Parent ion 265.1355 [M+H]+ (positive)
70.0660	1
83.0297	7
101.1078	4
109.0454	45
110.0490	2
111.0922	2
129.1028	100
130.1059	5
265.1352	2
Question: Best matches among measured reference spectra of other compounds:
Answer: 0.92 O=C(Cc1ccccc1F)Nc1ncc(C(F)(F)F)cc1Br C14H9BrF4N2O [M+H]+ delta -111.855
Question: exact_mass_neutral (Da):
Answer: 264.1274
Question: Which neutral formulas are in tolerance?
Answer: C11H18F2N2O3 (-1.2 ppm), C14H17FN2O2 (+3.1 ppm), C14H20N2OS (-5.3 ppm), C17H16N2O (+7.4 ppm); 14 CHNOPSFCl formulas within 10 ppm
Question: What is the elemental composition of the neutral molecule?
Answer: C14H17FN2O2
Question: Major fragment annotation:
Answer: 129.1028 C6H13N2O+; 109.0454 C7H6F+; 101.1078 C5H13N2+
Question: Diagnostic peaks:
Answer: 109.0454 = fluorobenzyl
Question: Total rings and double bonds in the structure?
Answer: 7
Question: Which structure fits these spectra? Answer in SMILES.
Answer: CN1CCC(N(C)C(=O)Cc2cccc(F)c2)C1=O
Question: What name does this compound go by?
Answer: 2-(3-fluorophenyl)-N-methyl-N-(1-methyl-2-oxopyrrolidin-3-yl)acetamide
Question: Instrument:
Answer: Bruker timsTOF Pro 2
Question: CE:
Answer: stepped 20/40/60 eV
Question: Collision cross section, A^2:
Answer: 158.8
